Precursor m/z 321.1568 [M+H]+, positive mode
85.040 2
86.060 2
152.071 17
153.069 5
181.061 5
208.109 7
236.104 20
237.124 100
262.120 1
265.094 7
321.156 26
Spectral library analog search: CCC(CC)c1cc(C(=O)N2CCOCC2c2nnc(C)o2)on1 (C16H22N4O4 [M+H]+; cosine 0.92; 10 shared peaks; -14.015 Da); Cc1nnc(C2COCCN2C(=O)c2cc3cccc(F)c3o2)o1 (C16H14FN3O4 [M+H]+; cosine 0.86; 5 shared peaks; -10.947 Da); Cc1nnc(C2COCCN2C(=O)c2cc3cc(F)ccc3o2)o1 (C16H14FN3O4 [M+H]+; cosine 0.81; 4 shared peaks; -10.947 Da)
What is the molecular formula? C15H20N4O4
Fragment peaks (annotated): 265.094 C11H13N4O4+; 237.124 C12H17N2O3+; 152.071 C8H10NO2+
Annotation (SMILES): CCC(C)c1cc(C(=O)N2CCOCC2c2nnc(C)o2)on1
Which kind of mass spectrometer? Bruker timsTOF Pro 2
Which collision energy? 20 eV
CCS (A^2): 179.6
